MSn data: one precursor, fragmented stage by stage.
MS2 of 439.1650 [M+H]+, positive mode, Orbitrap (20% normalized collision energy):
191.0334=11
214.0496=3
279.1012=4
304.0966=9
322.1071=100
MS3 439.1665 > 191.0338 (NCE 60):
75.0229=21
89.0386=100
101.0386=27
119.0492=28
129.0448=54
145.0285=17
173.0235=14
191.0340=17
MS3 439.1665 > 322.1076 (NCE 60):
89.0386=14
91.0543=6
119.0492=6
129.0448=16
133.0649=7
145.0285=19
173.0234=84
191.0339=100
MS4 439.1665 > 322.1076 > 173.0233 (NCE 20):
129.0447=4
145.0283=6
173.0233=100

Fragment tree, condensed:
C27H23N2O4+ -(C8H7N)-> C19H16NO4+ -(C9H11NO)-> C10H5O3+
What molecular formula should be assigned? C27H22N2O4
Proposed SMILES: COc1ccc(C(CNC(=O)c2cc3ccccc3oc2=O)c2c[nH]c3ccccc23)cc1
